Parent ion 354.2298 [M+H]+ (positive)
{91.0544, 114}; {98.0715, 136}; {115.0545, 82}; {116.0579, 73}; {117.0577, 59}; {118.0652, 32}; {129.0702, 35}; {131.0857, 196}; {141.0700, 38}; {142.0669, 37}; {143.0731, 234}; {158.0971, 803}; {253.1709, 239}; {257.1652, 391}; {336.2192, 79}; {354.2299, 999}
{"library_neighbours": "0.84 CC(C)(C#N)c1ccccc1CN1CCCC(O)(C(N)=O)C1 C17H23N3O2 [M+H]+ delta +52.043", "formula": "C20H27N5O", "fragments": "257.1652 C16H21N2O+, 253.1709 C17H21N2+, 158.0971 C11H12N+, 143.0731 C10H9N+, 131.0857 C10H11+", "diagnostic_ions": "91.0544 = benzyl/tropylium", "groups": "alcohol; tertiary amine; nitrile; benzene ring; piperidine", "smiles": "Cn1cnnc1CC1(O)CCCN(Cc2ccccc2C(C)(C)C#N)C1", "instrument": "Bruker timsTOF Pro 2", "collision_energy": "20/40/60 eV combined", "ccs": "181.4"}
